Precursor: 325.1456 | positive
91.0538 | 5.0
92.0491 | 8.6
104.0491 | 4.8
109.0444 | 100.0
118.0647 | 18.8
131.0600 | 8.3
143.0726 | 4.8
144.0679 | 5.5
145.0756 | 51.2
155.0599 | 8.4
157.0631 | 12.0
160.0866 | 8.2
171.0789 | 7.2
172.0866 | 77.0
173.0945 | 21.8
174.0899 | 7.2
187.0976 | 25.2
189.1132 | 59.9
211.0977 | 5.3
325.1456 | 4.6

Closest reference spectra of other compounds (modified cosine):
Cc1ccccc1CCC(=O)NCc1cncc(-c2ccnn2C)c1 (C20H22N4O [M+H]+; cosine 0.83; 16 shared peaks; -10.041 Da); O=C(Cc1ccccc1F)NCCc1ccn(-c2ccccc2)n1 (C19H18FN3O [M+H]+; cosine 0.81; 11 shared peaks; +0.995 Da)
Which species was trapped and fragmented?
[M+H]+
If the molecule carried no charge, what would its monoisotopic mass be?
324.1386
Candidate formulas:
C8H15F3N10O (+0.3 ppm), C18H17FN4O (-1.0 ppm), C15H23F3O2S (+3.8 ppm), C13H26ClN2O3P (+4.2 ppm); 22 CHNOPSFCl formulas within 5 ppm
Suggest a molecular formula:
C18H17FN4O
Assign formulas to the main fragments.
189.1132 C10H13N4+, 187.0976 C10H11N4+, 173.0945 C10H11N3+, 172.0866 C10H10N3+, 157.0631 C9H7N3+, 118.0647 C8H8N+, 109.0444 C7H6F+, 92.0491 C6H6N+
IHD?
12
Does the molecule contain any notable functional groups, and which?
amide; benzene ring; pyridine; pyrazole; aryl fluoride
Structure, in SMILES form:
Cn1nccc1-c1cncc(CNC(=O)Cc2ccc(F)cc2)c1
Instrument:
Orbitrap ID-X
Energy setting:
NCE 60
